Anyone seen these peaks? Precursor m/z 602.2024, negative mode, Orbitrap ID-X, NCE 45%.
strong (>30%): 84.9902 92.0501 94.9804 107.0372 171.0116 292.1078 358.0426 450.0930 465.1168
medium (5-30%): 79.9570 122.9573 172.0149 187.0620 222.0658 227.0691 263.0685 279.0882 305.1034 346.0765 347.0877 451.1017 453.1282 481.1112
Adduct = [M-H]-
Neutral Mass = 603.2093
Formula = C32H28F3N5O4
Smiles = O(c1ccc(CC(=O)N(Cc2cccnc2)C(C)c2nc3ncccc3c(=O)n2-c2ccc(OCC)cc2)cc1)C(F)(F)F
